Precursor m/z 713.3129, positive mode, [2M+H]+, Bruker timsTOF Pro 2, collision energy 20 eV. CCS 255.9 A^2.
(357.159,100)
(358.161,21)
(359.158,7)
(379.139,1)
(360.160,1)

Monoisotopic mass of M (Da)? 356.1518. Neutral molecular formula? C15H24N4O4S.
